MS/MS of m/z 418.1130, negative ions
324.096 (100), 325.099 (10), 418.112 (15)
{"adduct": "[M-H]-", "neutral_mass": "419.1205", "candidate_formulas": "C18H27Cl2N3O2S (+0.4 ppm), C19H16F3N5O3 (-0.6 ppm), C17H21N7O2S2 (+1.1 ppm), C24H21NO4S (+2.7 ppm), C17H23F6NS2 (+6.4 ppm); 189 CHNOPSFCl formulas within 10 ppm", "formula": "C19H16F3N5O3", "groups": "amide, benzene ring, morpholine, pyrazole, trifluoromethyl", "smiles": "FC(F)(F)c1c(C(=O)N2CCOC(c3ccccc3)C2)cnn1-c1ccc(=O)[nH]n1", "instrument": "Bruker timsTOF Pro 2", "collision_energy": "40 eV", "ccs": "197.5"}
